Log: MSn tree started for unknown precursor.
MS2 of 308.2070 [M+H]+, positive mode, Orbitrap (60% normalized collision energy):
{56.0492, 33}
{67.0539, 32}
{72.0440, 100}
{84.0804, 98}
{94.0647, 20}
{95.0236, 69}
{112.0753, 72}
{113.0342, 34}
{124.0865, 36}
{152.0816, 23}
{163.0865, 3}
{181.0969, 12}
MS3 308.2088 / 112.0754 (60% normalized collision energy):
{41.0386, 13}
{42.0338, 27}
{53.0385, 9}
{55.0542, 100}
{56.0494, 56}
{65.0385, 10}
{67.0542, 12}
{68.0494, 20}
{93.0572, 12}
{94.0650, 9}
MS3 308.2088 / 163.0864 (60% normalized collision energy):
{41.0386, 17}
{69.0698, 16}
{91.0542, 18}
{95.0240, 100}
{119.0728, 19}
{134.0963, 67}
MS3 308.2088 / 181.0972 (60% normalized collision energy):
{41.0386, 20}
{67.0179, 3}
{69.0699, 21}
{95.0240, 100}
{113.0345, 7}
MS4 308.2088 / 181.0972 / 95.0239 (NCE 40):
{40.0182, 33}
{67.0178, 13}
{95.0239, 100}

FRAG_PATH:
C15H26N5O2+, minus C9H16N4O gives C6H10NO+
C15H26N5O2+, minus C6H15N3O gives C9H11N2O+
C15H26N5O2+, minus C6H13N3 gives C9H13N2O2+
FORMULA: C15H25N5O2
SMILES: CCc1nn(C)cc1NC(=O)C1CCN(C(=O)N(C)C)CC1
